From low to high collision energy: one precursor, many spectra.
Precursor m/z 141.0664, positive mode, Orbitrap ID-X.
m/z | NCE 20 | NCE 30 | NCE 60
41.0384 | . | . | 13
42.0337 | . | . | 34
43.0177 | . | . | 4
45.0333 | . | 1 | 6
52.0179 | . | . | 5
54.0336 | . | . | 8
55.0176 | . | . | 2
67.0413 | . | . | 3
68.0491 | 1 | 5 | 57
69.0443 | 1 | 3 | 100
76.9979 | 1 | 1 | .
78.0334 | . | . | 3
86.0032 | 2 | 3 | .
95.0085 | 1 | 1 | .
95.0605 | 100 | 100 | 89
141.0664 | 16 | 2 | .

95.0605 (C5H7N2+) dominates at low energy and 69.0443 (C3H5N2+) at high energy.
{"adduct": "[M+H]+", "fragments": "95.0605 C5H7N2+; 69.0443 C3H5N2+; 41.0384 C3H5+", "formula": "C6H8N2O2", "smiles": "CC(C(=O)O)n1cccn1", "name": "2-(1H-pyrazol-1-yl)propanoic acid"}
